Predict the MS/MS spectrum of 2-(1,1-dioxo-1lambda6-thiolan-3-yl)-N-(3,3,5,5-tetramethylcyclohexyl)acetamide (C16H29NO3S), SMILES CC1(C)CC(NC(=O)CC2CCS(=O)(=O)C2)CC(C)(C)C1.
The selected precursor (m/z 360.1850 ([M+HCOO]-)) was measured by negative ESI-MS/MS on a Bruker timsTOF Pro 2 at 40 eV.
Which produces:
{"mass_to_charge": [250.218, 314.178, 196.171, 63.962],
 "rel": [100, 96, 23, 12],
 "ion": ["C16H28NO-", "C16H28NO3S-", "C12H22NO-", "O2S-"]}
Collision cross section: 193.2
